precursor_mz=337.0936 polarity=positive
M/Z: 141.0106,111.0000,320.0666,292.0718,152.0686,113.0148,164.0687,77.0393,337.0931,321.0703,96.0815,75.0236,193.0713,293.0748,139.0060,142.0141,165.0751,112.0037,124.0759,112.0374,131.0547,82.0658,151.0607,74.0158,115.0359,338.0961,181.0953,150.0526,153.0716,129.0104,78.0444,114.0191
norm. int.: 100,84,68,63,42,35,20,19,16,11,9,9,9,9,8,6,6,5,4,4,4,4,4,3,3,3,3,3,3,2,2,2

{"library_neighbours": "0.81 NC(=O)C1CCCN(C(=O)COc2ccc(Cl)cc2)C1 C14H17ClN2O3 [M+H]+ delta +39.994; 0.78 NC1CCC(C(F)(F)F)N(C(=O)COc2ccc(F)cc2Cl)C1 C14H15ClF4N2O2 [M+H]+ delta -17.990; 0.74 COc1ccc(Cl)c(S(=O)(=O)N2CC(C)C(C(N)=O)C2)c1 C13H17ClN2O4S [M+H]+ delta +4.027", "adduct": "[M+H]+", "formula": "C14H16ClF3N2O2", "precursor_ion": "C14H17ClF3N2O2+", "smiles": "NC1CCC(C(F)(F)F)N(C(=O)COc2ccc(Cl)cc2)C1", "instrument": "Bruker timsTOF Pro 2", "collision_energy": "20/40/60 eV combined", "ccs": "168.2"}
